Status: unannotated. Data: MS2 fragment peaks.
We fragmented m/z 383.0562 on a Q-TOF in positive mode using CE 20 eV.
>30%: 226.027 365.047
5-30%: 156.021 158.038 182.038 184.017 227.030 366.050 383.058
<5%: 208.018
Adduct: [M+H]+
Fragments: 365.047 C17H15Cl2N2O3+; 226.027 C10H9ClNO3+; 158.038 C7H9ClNO+
Formula: C17H16Cl2N2O4
Rdbe: 10
Smiles: COc1ccc(NC(=O)CC(=O)Nc2ccc(OC)c(Cl)c2)cc1Cl
